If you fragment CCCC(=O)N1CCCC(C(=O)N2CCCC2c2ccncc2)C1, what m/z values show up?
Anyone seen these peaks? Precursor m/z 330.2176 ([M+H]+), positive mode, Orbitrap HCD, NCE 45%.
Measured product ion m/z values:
       m/e     I(rel)        ion
    84.080       1000    C5H10N+
   112.075        956   C6H10NO+
   149.107        488   C9H13N2+
   260.176        167 C15H22N3O+
   148.099        165   C9H12N2+
   154.122        150   C9H16NO+
    70.065        148     C4H8N+
   132.080        120    C9H10N+
   231.148         94 C14H19N2O+
    81.070         86      C6H9+
   161.106         79  C10H13N2+
